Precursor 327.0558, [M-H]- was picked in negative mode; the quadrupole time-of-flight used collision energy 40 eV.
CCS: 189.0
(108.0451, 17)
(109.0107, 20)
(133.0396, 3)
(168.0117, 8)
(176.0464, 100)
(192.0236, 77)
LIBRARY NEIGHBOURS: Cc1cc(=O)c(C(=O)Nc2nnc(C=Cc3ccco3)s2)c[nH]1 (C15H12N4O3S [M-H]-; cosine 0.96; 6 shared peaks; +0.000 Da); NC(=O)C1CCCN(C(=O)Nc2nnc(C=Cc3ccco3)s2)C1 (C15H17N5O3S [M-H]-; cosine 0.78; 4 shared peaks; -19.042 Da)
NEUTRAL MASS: 328.0630
FORMULA: C15H12N4O3S
GROUPS: amide, pyridine, furan
SMILES: Cc1ccc(C(=O)Nc2nnc(C=Cc3ccco3)s2)c(=O)[nH]1
